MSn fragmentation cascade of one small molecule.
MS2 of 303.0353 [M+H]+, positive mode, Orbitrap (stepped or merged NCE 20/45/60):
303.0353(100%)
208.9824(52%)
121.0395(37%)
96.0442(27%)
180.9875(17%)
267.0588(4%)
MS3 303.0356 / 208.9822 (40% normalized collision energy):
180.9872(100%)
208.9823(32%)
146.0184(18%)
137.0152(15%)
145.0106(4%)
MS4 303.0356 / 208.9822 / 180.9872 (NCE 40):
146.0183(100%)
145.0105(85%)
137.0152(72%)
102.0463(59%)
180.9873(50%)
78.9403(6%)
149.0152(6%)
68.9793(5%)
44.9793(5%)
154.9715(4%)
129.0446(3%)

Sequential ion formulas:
C15H12ClN2OS+, minus C5H6N2 gives C10H6ClOS+, minus CO gives C9H6ClS+
State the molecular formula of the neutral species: C15H11ClN2OS
Give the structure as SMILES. n1cccc(NC(=O)c2sc3cc(C)ccc3c2Cl)c1
